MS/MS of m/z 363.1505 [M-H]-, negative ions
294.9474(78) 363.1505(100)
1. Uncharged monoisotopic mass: 364.1587
2. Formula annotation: C22H21FN2O2
3. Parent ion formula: C22H20FN2O2-
4. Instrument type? Orbitrap ID-X
5. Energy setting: 20% (normalized)
